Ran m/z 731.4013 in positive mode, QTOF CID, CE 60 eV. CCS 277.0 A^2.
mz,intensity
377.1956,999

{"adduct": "[2M+Na]+", "formula": "C20H26N4O2", "fragments": "377.1956 C20H26N4NaO2+"}
